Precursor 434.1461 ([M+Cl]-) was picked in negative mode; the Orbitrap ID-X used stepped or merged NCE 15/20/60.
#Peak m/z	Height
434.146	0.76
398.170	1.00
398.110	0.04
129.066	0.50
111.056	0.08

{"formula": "C19H24F3N3O3", "precursor_ion": "C19H24ClF3N3O3-", "fragments": "398.170 C19H23F3N3O3-; 129.066 C5H9N2O2-; 111.056 C5H7N2O-", "smiles": "C1(O)CC(C(=O)NC2CN(CC(F)(F)F)CC2c2ccccc2)N(C(C)=O)C1"}
